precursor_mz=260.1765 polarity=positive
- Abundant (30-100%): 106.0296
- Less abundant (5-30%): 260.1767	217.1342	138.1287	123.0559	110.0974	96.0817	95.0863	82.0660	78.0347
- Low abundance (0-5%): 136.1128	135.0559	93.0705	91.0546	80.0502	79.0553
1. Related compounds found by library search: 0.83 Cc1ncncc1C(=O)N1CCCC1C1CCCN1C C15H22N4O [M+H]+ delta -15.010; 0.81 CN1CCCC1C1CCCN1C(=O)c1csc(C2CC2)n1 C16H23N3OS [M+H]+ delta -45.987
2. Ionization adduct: [M+H]+
3. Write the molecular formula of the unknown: C15H21N3O
4. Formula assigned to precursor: C15H22N3O+
5. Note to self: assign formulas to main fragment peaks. 217.1342 C13H17N2O+; 123.0559 C6H7N2O+; 106.0296 C6H4NO+; 95.0863 C7H11+; 78.0347 C5H4N+
6. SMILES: CN1CCC2C(CCCN2C(=O)c2ccncc2)C1
7. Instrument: Bruker timsTOF Pro 2
8. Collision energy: 40 eV
9. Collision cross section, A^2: 159.1
